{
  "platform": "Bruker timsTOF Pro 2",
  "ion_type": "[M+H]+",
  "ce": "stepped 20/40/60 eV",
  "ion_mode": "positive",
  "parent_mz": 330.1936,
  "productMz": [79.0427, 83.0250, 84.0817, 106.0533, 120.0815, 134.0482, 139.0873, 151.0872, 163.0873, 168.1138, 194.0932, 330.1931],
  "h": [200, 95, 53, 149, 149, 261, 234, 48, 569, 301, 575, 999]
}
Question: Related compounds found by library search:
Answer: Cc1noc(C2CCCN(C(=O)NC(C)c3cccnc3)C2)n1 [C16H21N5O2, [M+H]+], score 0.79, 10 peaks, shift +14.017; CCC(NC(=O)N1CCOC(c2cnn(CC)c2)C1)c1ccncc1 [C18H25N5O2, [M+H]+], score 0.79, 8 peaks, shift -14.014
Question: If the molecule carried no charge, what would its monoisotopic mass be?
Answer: 329.1852
Question: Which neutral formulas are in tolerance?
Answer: C11H25F2N5O4 (-3.5 ppm), C17H23N5O2 (+3.5 ppm), C9H28ClN9S (-4.2 ppm), C13H29ClFN3O3 (-5.5 ppm), C16H27NO6 (+7.6 ppm); 24 CHNOPSFCl formulas within 10 ppm
Question: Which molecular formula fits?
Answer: C17H23N5O2
Question: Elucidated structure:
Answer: CCC(NC(=O)N1CCCC(c2nc(C)no2)C1)c1ccncc1
